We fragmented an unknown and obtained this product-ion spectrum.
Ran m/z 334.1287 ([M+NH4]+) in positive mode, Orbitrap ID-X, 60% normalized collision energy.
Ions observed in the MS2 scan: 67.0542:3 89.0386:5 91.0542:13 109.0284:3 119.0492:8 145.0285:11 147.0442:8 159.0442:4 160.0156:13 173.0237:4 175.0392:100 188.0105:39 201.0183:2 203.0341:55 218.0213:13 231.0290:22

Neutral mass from [M+NH4]+: 334.1287 - 18.0338 = 316.0949 Da.
There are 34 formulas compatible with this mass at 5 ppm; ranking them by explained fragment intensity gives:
C17H16O6 +0.6 ppm, 100%
C8H18FN4O6P +0.2 ppm, 69%
C9H19F2N4O2PS +4.5 ppm, 65%
Fragments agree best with C17H16O6, which has 10 rings plus double bonds and a +0.6 ppm error.
Fragment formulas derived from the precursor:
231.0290 C12H7O5+, loss of C5H13NO
218.0213 C11H6O5+, loss of C6H14NO
203.0341 C11H7O4+, loss of C6H13NO2
188.0105 C10H4O4+, loss of C7H16NO2
175.0392 C10H7O3+, loss of C7H13NO3
Biosynthetic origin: Shikimates and Phenylpropanoids > Coumarins
Known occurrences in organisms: Angelica dahurica
Top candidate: Apaensin, C17H16O6, SMILES C=C(C)C(O)COc1c2ccoc2c(OC)c2oc(=O)ccc12
